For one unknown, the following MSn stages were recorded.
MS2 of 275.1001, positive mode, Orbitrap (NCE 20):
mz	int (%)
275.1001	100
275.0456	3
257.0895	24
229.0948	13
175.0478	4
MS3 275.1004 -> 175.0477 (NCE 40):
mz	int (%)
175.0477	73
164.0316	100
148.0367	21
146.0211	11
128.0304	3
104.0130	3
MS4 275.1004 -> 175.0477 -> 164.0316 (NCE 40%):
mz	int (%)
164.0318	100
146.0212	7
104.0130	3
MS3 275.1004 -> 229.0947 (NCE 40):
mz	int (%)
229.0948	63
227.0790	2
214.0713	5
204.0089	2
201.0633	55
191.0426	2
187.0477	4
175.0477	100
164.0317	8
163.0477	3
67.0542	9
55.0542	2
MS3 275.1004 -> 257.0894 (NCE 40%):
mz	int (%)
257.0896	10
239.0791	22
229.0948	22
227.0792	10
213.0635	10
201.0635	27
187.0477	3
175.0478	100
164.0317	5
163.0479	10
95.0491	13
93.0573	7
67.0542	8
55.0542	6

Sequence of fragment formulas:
C12H14F3N2O2+ -(C5H8O2)-> C7H6F3N2+
C12H14F3N2O2+ -(CH2O2)-> C11H12F3N2+
C12H14F3N2O2+ -(H2O)-> C12H12F3N2O+
{"adduct": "[M+H]+", "formula": "C12H13F3N2O2", "smiles": "O=C(O)C1CCN(c2ccc(C(F)(F)F)cn2)CC1"}
